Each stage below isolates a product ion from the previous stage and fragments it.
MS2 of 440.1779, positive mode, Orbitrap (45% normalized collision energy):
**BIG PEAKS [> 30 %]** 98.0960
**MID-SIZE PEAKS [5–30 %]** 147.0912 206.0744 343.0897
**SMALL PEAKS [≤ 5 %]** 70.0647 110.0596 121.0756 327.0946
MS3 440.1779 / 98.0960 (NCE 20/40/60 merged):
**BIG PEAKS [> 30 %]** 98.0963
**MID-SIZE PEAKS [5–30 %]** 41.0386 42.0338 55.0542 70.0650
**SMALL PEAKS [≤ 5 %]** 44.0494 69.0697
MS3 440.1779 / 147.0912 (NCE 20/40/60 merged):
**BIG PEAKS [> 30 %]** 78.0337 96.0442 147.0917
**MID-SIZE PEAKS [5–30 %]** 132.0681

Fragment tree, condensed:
C21H25F3N3O4+, minus C15H13F3N2O4 gives C6H12N+
C21H25F3N3O4+, minus C12H14F3NO4 gives C9H11N2+
Question: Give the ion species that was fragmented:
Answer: [M+H]+
Question: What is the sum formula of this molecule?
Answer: C21H24F3N3O4
Question: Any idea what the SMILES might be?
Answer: COc1cn(CC(=O)Nc2ccc(OC(F)(F)F)cc2)c(CN2CCCCC2)cc1=O
